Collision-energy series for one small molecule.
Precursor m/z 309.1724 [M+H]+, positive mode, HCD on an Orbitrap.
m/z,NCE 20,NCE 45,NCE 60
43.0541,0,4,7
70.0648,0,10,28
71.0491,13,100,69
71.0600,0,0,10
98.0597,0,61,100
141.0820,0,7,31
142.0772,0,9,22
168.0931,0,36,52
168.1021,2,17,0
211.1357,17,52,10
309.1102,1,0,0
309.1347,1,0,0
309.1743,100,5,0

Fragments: 211.1357 C10H16FN4+, 168.1021 C9H14NO2+, 168.0931 C8H11FN3+, 142.0772 C6H9FN3+, 98.0597 C5H8NO+, 71.0491 C4H7O+, 70.0648 C4H8N+
Formula: C15H21FN4O2
Smiles: CCc1ncnc(N2CCN(C(=O)C3CCCO3)CC2)c1F
